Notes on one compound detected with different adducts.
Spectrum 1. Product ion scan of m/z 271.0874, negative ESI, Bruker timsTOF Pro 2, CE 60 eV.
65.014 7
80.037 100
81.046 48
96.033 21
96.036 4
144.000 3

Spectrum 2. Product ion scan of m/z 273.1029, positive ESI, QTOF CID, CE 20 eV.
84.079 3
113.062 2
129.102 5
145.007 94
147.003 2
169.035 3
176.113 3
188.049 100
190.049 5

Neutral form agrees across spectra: 272.0947 from 271.0874 as [M-H]-; 272.0956 from 273.1029 as [M+H]+.
What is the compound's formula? C10H16N4O3S. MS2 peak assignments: from the [M+H]+ precursor, 188.049 C6H10N3O2S+; 145.007 C4H5N2O2S+; 129.102 C6H13N2O+. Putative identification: N-cyclopropyl-2-(N-methyl-5-methyl-1H-pyrazole-4-sulfonamido)acetamide. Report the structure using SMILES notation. Cc1[nH]ncc1S(=O)(=O)N(C)CC(=O)NC1CC1.
